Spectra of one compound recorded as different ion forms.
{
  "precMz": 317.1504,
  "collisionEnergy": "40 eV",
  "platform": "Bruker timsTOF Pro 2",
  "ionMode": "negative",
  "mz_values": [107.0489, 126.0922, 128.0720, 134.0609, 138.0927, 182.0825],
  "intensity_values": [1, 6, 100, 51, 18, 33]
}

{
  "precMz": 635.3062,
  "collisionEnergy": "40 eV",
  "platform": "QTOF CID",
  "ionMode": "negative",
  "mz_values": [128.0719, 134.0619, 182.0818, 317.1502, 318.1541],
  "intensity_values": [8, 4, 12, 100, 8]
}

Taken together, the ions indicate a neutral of 318.1577 from 317.1504 as [M-H]-; 318.1567 from 635.3062 as [2M-H]-.
Formula: C17H22N2O4
Fragments: from the [M-H]- precursor, 182.0825 C9H12NO3-, 138.0927 C8H12NO-, 134.0609 C8H8NO-, 128.0720 C6H10NO2-, 126.0922 C7H12NO-
Smiles: Cc1ccccc1C(=O)NCCC(=O)N1CCC(C(=O)O)CC1
